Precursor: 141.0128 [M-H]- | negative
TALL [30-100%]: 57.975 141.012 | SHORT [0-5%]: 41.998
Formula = C5H6N2OS
Precursor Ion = C5H5N2OS-
Name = methylthiouracil
Smiles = Cc1cc(=O)nc(S)[nH]1
Instrument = Orbitrap ID-X
Collision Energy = NCE 20/30/60 merged
